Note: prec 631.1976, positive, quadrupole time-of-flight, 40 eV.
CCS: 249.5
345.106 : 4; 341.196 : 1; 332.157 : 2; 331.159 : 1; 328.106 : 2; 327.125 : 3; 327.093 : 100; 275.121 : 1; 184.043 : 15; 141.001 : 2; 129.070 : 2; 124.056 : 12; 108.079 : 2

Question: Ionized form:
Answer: [2M+Na]+
Question: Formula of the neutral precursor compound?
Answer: C13H15F3N2O3
Question: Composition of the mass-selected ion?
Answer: C26H30F6N4NaO6+
Question: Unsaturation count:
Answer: 6
Question: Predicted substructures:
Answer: carboxylic acid; amide; pyridine; trifluoromethyl
Question: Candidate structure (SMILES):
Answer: CCC(C)C(NC(=O)c1ccc(C(F)(F)F)cn1)C(=O)O
Question: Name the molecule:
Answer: (2S,3S)-3-methyl-2-{[5-(trifluoromethyl)pyridin-2-yl]formamido}pentanoic acid
